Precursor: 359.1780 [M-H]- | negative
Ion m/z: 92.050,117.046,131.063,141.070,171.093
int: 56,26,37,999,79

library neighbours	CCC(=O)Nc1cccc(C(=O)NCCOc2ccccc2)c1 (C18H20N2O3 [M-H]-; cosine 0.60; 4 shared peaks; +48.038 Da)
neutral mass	360.1838
formula	C23H24N2O2
fragments	171.093 C11H11N2-; 141.070 C11H9-; 92.050 C6H6N-
smiles	CC1(Cc2cccc3ccccc23)CCCN1Cc1ncccc1C(=O)O
instrument	Bruker timsTOF Pro 2
collision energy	60 eV
ccs	200.1
